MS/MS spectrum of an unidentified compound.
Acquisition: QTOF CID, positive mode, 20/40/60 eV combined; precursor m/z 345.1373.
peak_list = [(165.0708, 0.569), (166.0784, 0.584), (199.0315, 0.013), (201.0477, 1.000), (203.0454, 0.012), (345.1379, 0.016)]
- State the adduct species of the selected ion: [M+H]+
- Monoisotopic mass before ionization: 344.1292
- Annotate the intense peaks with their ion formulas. 201.0477 C13H10Cl+, 166.0784 C13H10+, 165.0708 C13H9+
- What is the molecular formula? C19H21ClN2O2
- DBE: 10
- Best-matching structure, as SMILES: O=C(O)CN1CCN(C(c2ccccc2)c2ccccc2Cl)CC1
